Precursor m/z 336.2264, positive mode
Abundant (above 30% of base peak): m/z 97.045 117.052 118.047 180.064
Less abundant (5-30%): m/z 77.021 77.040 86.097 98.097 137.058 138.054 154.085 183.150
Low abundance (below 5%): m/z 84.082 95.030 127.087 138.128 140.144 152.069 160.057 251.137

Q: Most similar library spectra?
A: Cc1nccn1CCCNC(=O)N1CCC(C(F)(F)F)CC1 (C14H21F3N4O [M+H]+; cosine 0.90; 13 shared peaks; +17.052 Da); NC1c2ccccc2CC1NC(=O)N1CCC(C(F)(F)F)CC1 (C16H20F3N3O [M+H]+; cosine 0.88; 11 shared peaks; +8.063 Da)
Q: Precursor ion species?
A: [M+H]+
Q: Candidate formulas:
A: C18H32ClF2N (0.0 ppm), C16H28F3N3O (+2.0 ppm), C15H30FN3O4 (-8.7 ppm); 15 CHNOPSFCl formulas within 10 ppm
Q: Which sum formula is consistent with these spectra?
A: C16H28F3N3O
Q: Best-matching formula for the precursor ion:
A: C16H29F3N3O+
Q: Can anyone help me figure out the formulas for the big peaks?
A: 180.064 C7H9F3NO+; 118.047 C5H6F2N+; 117.052 C6H7F2+
Q: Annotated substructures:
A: tertiary amine; urea; piperidine; trifluoromethyl
Q: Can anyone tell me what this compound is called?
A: N-[2-methyl-3-(piperidin-1-yl)propyl]-4-(trifluoromethyl)piperidine-1-carboxamide
Q: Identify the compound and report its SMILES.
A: CC(CNC(=O)N1CCC(C(F)(F)F)CC1)CN1CCCCC1
Q: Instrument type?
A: Bruker timsTOF Pro 2
Q: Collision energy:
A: 60 eV
Q: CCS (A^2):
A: 177.7
